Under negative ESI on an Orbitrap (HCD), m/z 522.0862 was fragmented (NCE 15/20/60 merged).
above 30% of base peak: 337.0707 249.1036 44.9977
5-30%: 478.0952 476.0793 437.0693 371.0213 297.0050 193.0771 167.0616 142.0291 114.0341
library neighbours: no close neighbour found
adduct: [M+HCOO]-
candidate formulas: C17H15N7O10 (-0.1 ppm), C12H26F2NO12PS (-0.3 ppm), C21H15F4N5O2S (-0.5 ppm), C22H16F4N3O3P (+3.1 ppm), C27H21Cl2NO3 (-3.9 ppm); 205 CHNOPSFCl formulas within 5 ppm
formula: C21H15F4N5O2S
precursor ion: C22H16F4N5O4S-
fragments: 478.0952 C21H16F4N5O2S-, 476.0793 C21H14F4N5O2S-
class: Azolidines / Imidazolidines
smiles: N#Cc1ncc(N2C(=O)C3(CCC3)N(c3ccc(C(=O)NC)c(F)c3)C2=S)cc1C(F)(F)F
name: apalutamide
